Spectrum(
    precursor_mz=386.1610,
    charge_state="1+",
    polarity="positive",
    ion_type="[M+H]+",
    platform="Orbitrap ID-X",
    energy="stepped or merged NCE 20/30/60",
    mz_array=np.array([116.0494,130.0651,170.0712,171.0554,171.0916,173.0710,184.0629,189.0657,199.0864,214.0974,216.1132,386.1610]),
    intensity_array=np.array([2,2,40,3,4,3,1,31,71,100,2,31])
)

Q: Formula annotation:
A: C22H19N5O2
Q: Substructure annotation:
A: amide, benzene ring, pyrazole
Q: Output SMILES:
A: O=C(NCCn1nc(-c2ccccc2)ccc1=O)c1cc(-c2ccccc2)n[nH]1
